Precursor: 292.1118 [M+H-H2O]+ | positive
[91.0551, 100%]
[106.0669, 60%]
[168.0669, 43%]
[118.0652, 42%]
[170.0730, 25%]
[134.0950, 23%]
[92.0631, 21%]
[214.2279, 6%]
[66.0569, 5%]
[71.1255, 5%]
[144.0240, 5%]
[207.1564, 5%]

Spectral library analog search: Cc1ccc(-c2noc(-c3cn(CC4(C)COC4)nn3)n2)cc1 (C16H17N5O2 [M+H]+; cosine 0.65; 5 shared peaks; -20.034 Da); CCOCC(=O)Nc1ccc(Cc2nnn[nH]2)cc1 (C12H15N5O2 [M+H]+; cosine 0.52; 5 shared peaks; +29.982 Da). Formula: C14H19N3O3S. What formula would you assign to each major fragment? 144.0240 C4H6N3OS+; 118.0652 C8H8N+; 92.0631 C7H8+; 91.0551 C7H7+. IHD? 7. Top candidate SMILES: Cc1ccc(CO)cc1NS(=O)(=O)c1cnn(C(C)C)c1. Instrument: Bruker timsTOF Pro 2. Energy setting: 60 eV. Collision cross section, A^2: 169.7.
